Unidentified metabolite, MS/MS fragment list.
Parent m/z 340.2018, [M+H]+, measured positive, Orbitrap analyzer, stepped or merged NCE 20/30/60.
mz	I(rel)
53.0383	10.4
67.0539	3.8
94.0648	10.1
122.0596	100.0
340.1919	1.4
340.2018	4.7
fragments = 122.0596 C7H8NO+; 94.0648 C6H8N+; 67.0539 C5H7+; 53.0383 C4H5+
formula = C20H25N3O2
rdbe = 10
smiles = COc1ccc(CN2CCN(C(=O)CCc3ccccc3)CC2)cn1
name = 1-{4-[(6-METHOXYPYRIDIN-3-YL)METHYL]PIPERAZIN-1-YL}-3-PHENYLPROPAN-1-ONE
